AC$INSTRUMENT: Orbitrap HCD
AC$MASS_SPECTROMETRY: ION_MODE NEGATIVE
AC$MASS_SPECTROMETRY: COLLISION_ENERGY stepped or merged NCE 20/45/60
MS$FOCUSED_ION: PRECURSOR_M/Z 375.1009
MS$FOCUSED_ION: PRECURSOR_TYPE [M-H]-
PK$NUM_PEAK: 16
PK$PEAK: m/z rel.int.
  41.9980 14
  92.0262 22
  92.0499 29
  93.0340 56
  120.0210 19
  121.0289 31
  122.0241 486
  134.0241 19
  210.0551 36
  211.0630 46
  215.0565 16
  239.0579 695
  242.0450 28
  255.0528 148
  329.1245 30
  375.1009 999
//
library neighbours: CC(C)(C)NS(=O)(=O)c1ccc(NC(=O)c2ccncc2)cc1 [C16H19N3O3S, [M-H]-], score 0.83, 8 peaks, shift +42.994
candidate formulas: C13H27Cl2N2O4P (-1.0 ppm), C17H22ClFO6 (-1.9 ppm), C10H19ClF2N6O5 (+2.2 ppm), C18H20N2O5S (-3.0 ppm), C14H23ClF2O7 (-4.9 ppm); 71 CHNOPSFCl formulas within 5 ppm
formula: C18H20N2O5S
smiles: CCN(CC)S(=O)(=O)c1ccc(NC(=O)c2ccc3c(c2)OCO3)cc1
